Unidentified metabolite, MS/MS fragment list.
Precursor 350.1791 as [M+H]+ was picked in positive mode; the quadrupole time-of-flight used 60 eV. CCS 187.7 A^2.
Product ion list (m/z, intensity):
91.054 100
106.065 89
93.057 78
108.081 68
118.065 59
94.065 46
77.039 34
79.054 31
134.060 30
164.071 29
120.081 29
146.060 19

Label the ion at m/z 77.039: C6H5+. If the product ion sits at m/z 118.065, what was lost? C11H20O3S. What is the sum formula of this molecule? C19H27NO3S. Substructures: amide; benzene ring. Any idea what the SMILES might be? O=C(COCC1CC1)Nc1cccc(CS(=O)C2CCCCC2)c1.
